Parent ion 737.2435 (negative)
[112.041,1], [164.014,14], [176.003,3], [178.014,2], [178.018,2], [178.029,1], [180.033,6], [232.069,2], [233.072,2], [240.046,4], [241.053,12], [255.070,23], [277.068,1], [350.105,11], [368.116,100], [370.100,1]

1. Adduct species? [2M-H]-
2. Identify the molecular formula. C20H20ClN3O2
3. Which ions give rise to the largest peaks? 368.116 C20H19ClN3O2-, 255.070 C15H12ClN2-, 241.053 C14H10ClN2-, 180.033 C8H7ClN3-
4. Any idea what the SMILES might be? c1ccccc1Cn1c(CN2CCCC2C(=O)O)nc2cc(Cl)ccc21
5. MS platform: Bruker timsTOF Pro 2
6. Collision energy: 60 eV
7. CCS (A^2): 270.9
